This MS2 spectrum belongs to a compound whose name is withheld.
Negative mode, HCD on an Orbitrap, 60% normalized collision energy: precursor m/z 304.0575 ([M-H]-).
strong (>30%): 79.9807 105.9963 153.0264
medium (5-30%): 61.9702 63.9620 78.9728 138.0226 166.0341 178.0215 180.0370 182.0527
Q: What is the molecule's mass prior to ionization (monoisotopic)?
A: 305.0646
Q: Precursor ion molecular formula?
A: C11H12F2N3O3S-
Q: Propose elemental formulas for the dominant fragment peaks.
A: 180.0370 C8H4F2N3-, 153.0264 C7H3F2N2-, 138.0226 C3H8NO3S-, 105.9963 C2H4NO2S-, 79.9807 H2NO2S-
Q: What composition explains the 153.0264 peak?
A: C7H3F2N2-
Q: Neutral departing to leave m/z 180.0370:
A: C3H8O3S
Q: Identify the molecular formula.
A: C11H13F2N3O3S
Q: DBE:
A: 6
Q: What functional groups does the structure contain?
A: methoxy; sulfonamide; benzene ring; imidazole; aryl fluoride
Q: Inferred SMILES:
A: COCCS(=O)(=O)NCc1nc2c(F)c(F)ccc2[nH]1
